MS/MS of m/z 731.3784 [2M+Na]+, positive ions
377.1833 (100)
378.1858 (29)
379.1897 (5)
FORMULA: C21H26N2O3
FRAGMENTS: 377.1833 C21H26N2NaO3+
INSTRUMENT: Bruker timsTOF Pro 2
COLLISION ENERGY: 20/40/60 eV combined
CCS: 269.7
